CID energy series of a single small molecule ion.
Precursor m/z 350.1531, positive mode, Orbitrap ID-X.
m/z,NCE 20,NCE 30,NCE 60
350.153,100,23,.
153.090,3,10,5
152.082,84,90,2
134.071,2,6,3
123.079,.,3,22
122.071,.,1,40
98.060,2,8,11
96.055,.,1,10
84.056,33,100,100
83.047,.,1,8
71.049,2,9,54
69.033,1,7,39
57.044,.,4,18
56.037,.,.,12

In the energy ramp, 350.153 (C17H24N3O3S+) starts as the base peak and 84.056 (C3H6N3+) ends as it.
ADDUCT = [M+H]+
FORMULA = C17H23N3O3S
SMILES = Cc1cc(C)c(C)c(S(=O)(=O)Nc2cnn(C3CCOC3)c2)c1C
